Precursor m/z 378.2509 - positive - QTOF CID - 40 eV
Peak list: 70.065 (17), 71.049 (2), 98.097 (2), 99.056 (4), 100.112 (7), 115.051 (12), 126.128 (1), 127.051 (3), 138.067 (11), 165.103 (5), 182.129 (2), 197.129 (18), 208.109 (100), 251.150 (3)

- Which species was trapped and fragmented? [M+H]+
- Chemical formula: C19H31N5O3
- Output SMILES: CC(NC(=O)N1CCCC1c1noc(C(C)C)n1)C(=O)N1CCCCC1C
